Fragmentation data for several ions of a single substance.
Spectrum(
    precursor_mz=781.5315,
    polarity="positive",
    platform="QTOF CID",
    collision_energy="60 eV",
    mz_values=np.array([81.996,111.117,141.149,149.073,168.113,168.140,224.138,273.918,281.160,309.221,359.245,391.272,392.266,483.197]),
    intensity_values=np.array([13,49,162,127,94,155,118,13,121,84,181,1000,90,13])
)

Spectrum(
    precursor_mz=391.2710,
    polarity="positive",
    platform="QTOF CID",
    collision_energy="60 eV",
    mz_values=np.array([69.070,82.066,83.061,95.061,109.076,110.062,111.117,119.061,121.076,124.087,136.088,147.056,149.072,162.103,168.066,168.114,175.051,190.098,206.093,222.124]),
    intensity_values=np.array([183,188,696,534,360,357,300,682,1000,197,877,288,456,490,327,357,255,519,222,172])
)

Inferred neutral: 390.2621 from 781.5315 as [2M+H]+; 390.2637 from 391.2710 as [M+H]+
{"formula": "C21H34N4O3", "fragments": "from the [M+H]+ precursor, 136.088 C7H10N3+, 121.076 C7H9N2+, 119.061 C7H7N2+, 95.061 C5H7N2+, 83.061 C4H7N2+", "smiles": "COCCN1C(=O)CC(C(=O)N(C)C2CCC(C)(C)CC2)C1c1nccn1C"}
